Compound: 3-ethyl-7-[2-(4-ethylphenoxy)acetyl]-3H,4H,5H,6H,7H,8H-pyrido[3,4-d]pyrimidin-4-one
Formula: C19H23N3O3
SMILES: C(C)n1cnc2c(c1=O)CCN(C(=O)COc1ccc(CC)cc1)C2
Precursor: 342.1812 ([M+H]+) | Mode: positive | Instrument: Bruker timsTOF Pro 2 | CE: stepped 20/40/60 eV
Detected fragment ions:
strong (>30%): 342.1823 178.0986
medium (5-30%): 221.1167 192.1142 180.1139 163.0841 151.0846 150.0682 135.0815 134.0490 123.0563 107.0584
CCS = 191.6
